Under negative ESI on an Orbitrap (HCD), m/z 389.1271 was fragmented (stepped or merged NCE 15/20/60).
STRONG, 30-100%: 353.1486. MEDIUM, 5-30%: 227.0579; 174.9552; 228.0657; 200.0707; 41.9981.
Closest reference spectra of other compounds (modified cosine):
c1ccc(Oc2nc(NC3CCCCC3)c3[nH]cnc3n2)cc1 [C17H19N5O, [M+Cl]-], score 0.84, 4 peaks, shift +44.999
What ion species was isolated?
[M+Cl]-
State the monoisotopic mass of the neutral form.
354.1580
Formula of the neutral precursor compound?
C20H22N2O4
Indicative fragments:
41.9981 = cyanate
What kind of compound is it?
Benzene and substituted derivatives / Biphenyls and derivatives
Identify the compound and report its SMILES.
c1(C(N)=O)cccc(-c2cc(OC(=O)NC3CCCCC3)ccc2O)c1
